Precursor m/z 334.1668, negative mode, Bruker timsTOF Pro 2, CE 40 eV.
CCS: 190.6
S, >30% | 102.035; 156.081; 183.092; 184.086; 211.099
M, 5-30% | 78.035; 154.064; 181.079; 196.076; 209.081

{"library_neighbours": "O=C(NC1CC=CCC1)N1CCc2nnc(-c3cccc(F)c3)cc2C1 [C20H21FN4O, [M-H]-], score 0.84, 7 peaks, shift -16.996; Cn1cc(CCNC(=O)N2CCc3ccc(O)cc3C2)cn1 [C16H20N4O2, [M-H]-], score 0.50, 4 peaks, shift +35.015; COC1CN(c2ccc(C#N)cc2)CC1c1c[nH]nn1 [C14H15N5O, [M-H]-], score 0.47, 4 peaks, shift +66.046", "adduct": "[M-H]-", "candidate_formulas": "C11H22F5N5O (-1.1 ppm), C19H21N5O (-1.6 ppm), C16H27F2NO2S (+3.0 ppm), C13H25F4NO4 (+6.3 ppm), C13H23F2N5O3 (-8.4 ppm); 27 CHNOPSFCl formulas within 10 ppm", "formula": "C19H21N5O", "groups": "urea, pyridine", "smiles": "O=C(NC1CC=CCC1)N1CCc2nnc(-c3ccncc3)cc2C1", "name": "N-(cyclohex-3-en-1-yl)-3-(pyridin-4-yl)-5H,6H,7H,8H-pyrido[4,3-c]pyridazine-6-carboxamide"}
